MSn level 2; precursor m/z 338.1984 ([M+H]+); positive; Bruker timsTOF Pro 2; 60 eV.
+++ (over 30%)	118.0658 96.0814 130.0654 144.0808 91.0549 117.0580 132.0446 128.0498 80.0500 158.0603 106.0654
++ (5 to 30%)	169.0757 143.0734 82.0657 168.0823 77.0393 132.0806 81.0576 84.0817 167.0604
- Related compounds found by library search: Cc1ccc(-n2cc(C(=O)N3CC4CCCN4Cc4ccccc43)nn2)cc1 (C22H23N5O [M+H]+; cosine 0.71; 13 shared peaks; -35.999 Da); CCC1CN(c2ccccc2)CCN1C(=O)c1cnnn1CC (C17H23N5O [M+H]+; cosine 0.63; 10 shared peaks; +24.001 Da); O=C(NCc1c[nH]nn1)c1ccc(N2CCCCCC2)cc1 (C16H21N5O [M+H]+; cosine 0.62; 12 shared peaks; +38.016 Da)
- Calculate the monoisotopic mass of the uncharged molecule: 337.1903
- Which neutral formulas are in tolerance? C11H25ClFN9 (+1.7 ppm), C19H23N5O (+2.6 ppm), C11H24F5N5O (+3.0 ppm), C13H25F2N5O3 (-4.2 ppm), C11H27N7O3S (+4.5 ppm); 22 CHNOPSFCl formulas within 10 ppm
- Give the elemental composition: C19H23N5O
- Assigned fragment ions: 144.0808 C10H10N+; 132.0446 C8H6NO+; 130.0654 C9H8N+; 128.0498 C9H6N+; 118.0658 C8H8N+; 117.0580 C8H7N+; 96.0814 C6H10N+; 91.0549 C7H7+
- Which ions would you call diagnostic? 91.0549 = benzyl/tropylium
- Propose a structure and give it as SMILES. O=C(c1cn(CC2CC2)nn1)N1CC2CCCN2Cc2ccccc21
